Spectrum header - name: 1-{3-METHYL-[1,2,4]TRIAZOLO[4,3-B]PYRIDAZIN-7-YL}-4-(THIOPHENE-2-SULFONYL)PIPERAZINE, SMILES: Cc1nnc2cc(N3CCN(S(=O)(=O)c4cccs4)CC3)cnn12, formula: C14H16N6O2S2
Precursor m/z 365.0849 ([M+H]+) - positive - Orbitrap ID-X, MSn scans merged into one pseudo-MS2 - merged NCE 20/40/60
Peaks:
- tall (over 30%): 162.077 [C7H8N5+] 365.085 [C14H17N6O2S2+]
- medium (5 to 30%): 108.056 148.074 163.085 [C7H9N5+] 176.093 [C8H10N5+] 190.109 [C9H12N5+] 217.120 [C10H13N6+]
